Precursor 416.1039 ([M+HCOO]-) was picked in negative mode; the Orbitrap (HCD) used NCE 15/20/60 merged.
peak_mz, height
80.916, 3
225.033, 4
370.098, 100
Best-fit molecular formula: C17H17N5O3S
Which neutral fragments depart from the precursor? CH2O2 (formic acid from the adduct) to 370.098
Canonical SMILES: Cc1cc(S(N)(=O)=O)cc(NC(=O)c2cccc(-n3ccnn3)c2)c1C
